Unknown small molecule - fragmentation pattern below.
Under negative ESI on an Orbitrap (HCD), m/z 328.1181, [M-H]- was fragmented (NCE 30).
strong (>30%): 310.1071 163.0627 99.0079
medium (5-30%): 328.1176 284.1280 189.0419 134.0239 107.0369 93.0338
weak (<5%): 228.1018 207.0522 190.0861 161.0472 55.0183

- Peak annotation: 310.1071 C18H16NO4-; 284.1280 C17H18NO3-; 189.0419 C10H7NO3-; 134.0239 C7H4NO2-; 107.0369 C6H5NO-; 99.0079 C4H3O3-; 93.0338 C6H5O-; 55.0183 C3H3O-
- What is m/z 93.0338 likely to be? C6H5O-
- Based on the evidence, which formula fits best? C18H19NO5
- SMILES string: O=C(O)CCC(=O)Nc1ccc(OCCOc2ccccc2)cc1
- What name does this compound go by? 4-oxo-4-[4-(2-phenoxyethoxy)anilino]butanoic acid
